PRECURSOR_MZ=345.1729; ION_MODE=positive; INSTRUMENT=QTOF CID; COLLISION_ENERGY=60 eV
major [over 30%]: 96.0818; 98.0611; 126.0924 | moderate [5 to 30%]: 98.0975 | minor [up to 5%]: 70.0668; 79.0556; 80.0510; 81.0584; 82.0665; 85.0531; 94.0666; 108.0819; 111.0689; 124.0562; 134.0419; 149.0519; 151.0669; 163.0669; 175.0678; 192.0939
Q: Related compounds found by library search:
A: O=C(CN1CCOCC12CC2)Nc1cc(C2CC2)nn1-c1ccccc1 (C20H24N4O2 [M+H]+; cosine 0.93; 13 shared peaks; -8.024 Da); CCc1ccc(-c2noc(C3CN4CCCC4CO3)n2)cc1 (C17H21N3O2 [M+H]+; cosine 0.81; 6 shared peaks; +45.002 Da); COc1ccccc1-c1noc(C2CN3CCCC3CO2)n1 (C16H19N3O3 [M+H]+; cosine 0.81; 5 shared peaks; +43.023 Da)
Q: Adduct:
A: [M+H]+
Q: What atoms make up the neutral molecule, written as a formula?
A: C18H21FN4O2
Q: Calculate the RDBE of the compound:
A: 10
Q: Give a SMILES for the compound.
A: Cc1cc(NC(=O)CN2CCOCC23CC3)n(-c2ccc(F)cc2)n1
